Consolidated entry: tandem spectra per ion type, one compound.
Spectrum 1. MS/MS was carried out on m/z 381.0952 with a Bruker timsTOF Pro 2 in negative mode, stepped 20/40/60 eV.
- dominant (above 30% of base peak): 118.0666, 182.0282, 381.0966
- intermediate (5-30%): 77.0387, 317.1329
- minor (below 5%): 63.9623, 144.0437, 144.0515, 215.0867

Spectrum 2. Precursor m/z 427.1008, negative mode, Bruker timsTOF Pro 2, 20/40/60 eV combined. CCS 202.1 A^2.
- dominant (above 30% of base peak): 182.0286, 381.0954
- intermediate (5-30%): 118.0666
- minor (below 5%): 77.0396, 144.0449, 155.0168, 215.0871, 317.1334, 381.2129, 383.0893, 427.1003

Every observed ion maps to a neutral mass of 382.1025 from 381.0952 as [M-H]-, 382.1026 from 427.1008 as [M+HCOO]-.
formula	C17H22N2O4S2
fragments	from the [M+HCOO]- precursor, 381.0954 C17H21N2O4S2-, 182.0286 C8H8NO2S-, 144.0449 C9H6NO-, 118.0666 C8H8N-, 77.0396 C6H5-
smiles	O=C(NC1CCOC2(CCSC2)C1)NC1CS(=O)(=O)c2ccccc21
